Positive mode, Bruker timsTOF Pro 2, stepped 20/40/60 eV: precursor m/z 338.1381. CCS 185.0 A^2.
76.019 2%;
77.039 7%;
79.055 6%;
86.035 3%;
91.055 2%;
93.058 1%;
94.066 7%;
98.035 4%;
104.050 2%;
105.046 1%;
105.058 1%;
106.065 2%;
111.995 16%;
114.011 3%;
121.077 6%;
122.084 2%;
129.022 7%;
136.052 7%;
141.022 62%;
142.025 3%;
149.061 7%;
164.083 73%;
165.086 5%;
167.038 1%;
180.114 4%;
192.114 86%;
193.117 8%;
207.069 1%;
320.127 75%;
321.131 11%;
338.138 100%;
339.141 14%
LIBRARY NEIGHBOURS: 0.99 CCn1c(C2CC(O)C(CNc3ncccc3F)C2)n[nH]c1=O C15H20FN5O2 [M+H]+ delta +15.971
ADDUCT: [M+H]+
NEUTRAL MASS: 337.1306
CANDIDATE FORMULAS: C15H20ClN5O2 (+0.8 ppm), C13H25ClN3O3P (-4.1 ppm), C13H24FN3O2S2 (+4.2 ppm), C12H20FN3O7 (+6.8 ppm); 56 CHNOPSFCl formulas within 10 ppm
FORMULA: C15H20ClN5O2
FRAGMENTS: 320.127 C15H19ClN5O+, 141.022 C6H6ClN2+, 129.022 C5H6ClN2+, 121.077 C7H9N2+, 111.995 C5H3ClN+, 94.066 C6H8N+, 79.055 C6H7+, 77.039 C6H5+
SMILES: CCn1c(C2CC(O)C(CNc3ccc(Cl)cn3)C2)n[nH]c1=O
